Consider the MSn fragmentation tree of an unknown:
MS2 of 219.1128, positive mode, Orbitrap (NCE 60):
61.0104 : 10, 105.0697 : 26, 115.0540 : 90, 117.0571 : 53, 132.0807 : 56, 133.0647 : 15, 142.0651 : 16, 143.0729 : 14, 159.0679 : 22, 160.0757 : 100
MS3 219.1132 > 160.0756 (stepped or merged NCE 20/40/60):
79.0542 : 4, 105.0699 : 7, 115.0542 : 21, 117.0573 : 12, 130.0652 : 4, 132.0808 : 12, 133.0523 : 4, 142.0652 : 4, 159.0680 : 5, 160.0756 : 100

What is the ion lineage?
C12H15N2O2+ -(C2H5NO)-> C10H10NO+
1. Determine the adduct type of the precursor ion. [M+H]+
2. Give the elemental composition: C12H14N2O2
3. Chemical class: Hydroxyindoles
4. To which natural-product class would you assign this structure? Alkaloids; Tryptophan alkaloids
5. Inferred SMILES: CC(=O)NCCc1c[nH]c2ccc(O)cc12
6. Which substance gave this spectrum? N-Acetyl-5-hydroxytryptamine
7. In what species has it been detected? Homo sapiens
